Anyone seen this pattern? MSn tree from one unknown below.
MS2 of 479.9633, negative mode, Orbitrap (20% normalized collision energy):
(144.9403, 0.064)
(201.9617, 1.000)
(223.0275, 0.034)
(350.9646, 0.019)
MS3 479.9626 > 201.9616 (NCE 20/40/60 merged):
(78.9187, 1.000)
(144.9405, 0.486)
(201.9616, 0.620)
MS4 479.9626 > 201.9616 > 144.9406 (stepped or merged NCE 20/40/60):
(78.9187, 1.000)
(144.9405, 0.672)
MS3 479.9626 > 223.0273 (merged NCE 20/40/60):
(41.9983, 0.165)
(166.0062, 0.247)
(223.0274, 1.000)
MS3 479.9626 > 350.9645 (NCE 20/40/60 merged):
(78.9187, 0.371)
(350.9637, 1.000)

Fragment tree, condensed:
C18H13BrCl2N5O2- -(C8H5BrClN3)-> C10H8ClN2O2-
C18H13BrCl2N5O2- -(C5H4ClNO)-> C13H9BrClN4O-
{"adduct": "[M-H]-", "formula": "C18H14BrCl2N5O2", "class": "Organoheterocyclic compounds > Pyridines and derivatives > Pyrazolylpyridines", "smiles": "CNC(=O)c1cc(Cl)cc(C)c1NC(=O)c1cc(Br)nn1-c1ncccc1Cl", "name": "Chlorantraniliprole"}
